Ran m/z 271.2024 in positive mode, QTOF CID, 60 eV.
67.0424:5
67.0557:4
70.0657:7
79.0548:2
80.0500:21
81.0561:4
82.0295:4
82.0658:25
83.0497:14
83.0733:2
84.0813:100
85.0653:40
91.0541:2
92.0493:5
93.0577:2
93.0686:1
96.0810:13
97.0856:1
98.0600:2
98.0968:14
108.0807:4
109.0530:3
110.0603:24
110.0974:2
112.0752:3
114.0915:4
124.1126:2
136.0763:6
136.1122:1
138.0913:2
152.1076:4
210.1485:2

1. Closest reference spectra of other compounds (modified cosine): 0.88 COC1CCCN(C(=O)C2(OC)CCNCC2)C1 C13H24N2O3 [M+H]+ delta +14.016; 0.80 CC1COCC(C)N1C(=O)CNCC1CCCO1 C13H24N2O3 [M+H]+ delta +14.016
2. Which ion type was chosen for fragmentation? [M+H]+
3. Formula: C14H26N2O3
4. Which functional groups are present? amide; methoxy; secondary amine; piperidine
5. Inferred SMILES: C1CNCCC1(OC)C(=O)N1CCCC(OCC)C1
